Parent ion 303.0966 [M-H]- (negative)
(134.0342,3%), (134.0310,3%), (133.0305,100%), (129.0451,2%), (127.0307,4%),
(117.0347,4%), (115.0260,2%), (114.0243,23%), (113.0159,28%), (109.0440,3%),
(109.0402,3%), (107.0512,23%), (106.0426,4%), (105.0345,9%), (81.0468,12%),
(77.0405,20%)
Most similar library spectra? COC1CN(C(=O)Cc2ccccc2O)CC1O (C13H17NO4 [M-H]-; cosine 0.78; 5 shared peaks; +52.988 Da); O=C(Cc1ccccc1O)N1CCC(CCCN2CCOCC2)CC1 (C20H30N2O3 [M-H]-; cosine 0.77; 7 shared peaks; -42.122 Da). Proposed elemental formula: C13H15F3N2O3. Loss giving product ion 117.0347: C5H9F3N2O2. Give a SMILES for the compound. CN(CC(F)(F)F)C(=O)CNC(=O)Cc1ccccc1O. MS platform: Bruker timsTOF Pro 2. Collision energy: 60 eV. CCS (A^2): 158.2.
